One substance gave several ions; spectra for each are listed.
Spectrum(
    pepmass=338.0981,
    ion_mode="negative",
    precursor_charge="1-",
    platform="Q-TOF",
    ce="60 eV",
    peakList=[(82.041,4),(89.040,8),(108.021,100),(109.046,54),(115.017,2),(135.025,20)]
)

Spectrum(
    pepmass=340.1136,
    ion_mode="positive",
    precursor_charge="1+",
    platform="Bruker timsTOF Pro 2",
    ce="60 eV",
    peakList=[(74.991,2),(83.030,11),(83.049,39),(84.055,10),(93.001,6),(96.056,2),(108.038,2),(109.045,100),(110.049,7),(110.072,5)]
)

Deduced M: 339.1054 from 338.0981 as [M-H]-; 339.1063 from 340.1136 as [M+H]+.
Molecular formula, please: C15H18FN3O3S. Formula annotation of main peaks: from the [M-H]- precursor, 135.025 C8H4FO-, 109.046 C7H6F-, 108.021 C4H2N3O-, 89.040 C7H5-, 82.041 C3H4N3-. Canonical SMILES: S(=O)(=O)(CC)CCn1ccc(NC(=O)Cc2cccc(F)c2)n1.
